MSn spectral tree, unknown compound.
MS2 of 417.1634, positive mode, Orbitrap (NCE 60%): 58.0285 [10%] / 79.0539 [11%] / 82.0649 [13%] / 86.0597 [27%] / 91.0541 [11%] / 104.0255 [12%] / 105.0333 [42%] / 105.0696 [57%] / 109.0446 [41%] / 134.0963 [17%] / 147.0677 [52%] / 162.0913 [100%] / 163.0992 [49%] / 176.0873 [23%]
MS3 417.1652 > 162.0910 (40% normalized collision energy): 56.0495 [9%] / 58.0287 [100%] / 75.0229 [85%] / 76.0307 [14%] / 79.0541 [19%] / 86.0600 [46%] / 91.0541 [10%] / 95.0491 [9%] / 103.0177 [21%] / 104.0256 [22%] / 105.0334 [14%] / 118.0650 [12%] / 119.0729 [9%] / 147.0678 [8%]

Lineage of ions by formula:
C22H26FN2O3S+ -(C12H14FNO2S)-> C10H12NO+
1. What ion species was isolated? [M+H-H2O]+
2. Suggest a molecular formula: C22H27FN2O4S
3. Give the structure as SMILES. CCN(C)C(=O)c1cccc(S(=O)(=O)N2CCC(O)(Cc3ccccc3F)CC2)c1
4. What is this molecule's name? N-ethyl-3-({4-[(2-fluorophenyl)methyl]-4-hydroxypiperidin-1-yl}sulfonyl)-N-methylbenzamide
